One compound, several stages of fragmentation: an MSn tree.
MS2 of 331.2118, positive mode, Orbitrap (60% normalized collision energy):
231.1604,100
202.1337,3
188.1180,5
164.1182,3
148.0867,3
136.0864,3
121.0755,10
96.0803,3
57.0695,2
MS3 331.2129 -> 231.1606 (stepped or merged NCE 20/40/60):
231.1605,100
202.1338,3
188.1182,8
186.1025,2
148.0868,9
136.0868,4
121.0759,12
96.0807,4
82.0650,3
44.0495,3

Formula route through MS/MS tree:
C18H27N4O2+ -(C5H8O2)-> C13H19N4+
- Precursor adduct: [M+H]+
- what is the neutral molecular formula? C18H26N4O2
- Any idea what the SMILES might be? N1(c2cc3c(nn2)CCC3)CC2CN(C(=O)OC(C)(C)C)CC2C1
